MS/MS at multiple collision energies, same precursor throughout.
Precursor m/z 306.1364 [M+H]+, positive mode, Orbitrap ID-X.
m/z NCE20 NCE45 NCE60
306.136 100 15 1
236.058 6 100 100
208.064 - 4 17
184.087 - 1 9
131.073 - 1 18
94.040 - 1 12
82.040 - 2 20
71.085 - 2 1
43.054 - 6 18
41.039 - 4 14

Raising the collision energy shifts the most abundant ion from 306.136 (C16H21ClN3O+) to 236.058 (C11H11ClN3O+).
fragments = 236.058 C11H11ClN3O+; 208.064 C10H11ClN3+; 94.040 C4H4N3+; 82.040 C3H4N3+; 43.054 C3H7+; 41.039 C3H5+
formula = C16H20ClN3O
smiles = Cc1c(Cl)cccc1-n1ccnc(NCCC(C)C)c1=O
